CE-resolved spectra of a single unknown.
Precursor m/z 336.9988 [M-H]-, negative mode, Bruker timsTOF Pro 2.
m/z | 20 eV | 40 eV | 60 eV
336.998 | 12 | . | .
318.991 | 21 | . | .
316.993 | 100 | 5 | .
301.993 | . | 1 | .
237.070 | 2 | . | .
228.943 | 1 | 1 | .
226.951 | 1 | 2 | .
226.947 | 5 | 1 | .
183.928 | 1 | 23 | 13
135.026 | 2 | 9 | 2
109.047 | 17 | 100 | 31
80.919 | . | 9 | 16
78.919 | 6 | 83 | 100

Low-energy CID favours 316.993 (C14H10BrN2O2-), whereas high-energy CID favours 78.919 (Br-).
Determine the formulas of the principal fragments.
316.993 C14H10BrN2O2-, 183.928 C5HBrN2O-, 109.047 C7H6F-, 78.919 Br-
Chemical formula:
C14H12BrFN2O2
Structural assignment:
Cn1cc(NC(=O)Cc2ccccc2F)cc(Br)c1=O
